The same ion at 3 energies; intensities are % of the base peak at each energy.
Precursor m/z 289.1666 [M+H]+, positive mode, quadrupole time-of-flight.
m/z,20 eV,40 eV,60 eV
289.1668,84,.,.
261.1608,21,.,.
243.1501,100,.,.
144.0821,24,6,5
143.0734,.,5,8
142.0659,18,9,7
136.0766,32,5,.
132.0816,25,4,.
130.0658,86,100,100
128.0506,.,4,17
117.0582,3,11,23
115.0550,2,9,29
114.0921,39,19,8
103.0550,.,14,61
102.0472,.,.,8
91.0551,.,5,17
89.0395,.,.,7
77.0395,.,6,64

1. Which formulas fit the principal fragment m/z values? 114.0921 C6H12NO+, 91.0551 C7H7+, 77.0395 C6H5+
2. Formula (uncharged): C15H20N4O2
3. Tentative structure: CC1COCCN1Cc1cn(-c2ccccc2CO)nn1
